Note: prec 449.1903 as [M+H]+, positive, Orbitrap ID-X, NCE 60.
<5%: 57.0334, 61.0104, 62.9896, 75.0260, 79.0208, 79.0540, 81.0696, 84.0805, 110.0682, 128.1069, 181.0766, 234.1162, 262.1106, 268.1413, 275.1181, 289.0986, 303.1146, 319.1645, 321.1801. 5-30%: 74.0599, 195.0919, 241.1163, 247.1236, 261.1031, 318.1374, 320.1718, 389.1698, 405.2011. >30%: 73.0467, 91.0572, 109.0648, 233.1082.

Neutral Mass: 448.1818
Precursor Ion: C25H29N2O4Si+
Fragments: 405.2011 C24H29N2O2Si+, 389.1698 C23H25N2O2Si+, 318.1374 C20H18N2O2+, 275.1181 C18H15N2O+, 261.1031 C17H13N2O+, 247.1236 C17H15N2+, 233.1082 C16H13N2+, 73.0467 C3H9Si+
Neutral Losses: CO2 (carbon dioxide) to 405.2011
Formula: C25H28N2O4Si
Rdbe: 14
Class: Alkaloids and derivatives / Camptothecins
Groups: lactone, alcohol, benzene ring, pyridine
Smiles: CCC1(O)C(=O)OCc2c1cc1n(c2=O)Cc2c-1nc1ccccc1c2CC[Si](C)(C)C
Name: Karenitecin
